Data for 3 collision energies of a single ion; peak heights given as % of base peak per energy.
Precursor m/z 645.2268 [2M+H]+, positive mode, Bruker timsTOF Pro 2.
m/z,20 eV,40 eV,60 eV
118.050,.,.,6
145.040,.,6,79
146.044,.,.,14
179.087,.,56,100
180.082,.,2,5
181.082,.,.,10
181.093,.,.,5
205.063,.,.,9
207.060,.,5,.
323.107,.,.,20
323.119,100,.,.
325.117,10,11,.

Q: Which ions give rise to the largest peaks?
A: 145.040 C8H5N2O+
Q: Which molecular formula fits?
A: C14H18N4O3S
Q: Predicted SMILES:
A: CS(=O)(=O)N1CCCN(C(=O)c2n[nH]c3ccccc23)CC1
